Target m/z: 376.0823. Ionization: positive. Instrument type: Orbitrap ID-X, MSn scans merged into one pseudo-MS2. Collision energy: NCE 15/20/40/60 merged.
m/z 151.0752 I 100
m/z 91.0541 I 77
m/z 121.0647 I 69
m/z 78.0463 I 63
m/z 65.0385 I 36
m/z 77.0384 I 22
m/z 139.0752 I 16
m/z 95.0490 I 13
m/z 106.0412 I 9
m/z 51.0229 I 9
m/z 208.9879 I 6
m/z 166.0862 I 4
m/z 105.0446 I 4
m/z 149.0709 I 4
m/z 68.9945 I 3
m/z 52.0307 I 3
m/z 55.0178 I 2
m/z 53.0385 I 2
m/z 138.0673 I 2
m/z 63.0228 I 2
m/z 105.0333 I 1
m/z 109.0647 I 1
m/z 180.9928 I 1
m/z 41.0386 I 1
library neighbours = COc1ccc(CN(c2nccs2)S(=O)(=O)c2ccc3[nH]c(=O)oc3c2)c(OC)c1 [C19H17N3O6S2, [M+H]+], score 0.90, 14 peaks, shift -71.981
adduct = [M+H]+
candidate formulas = C16H16F3NO4S (-0.5 ppm), C8H18ClF4N5O3S (-1.3 ppm), C15H14F4N3O2P (-2.5 ppm), C17H17F4NS2 (+3.1 ppm), C12H20Cl2FN3O5 (-3.7 ppm); 70 CHNOPSFCl formulas within 5 ppm
formula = C16H16F3NO4S
fragments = 151.0752 C9H11O2+, 121.0647 C8H9O+, 91.0541 C7H7+
smiles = COc1ccc(CN[S+]([O-])c2ccc(OC(F)(F)F)cc2)c(OC)c1
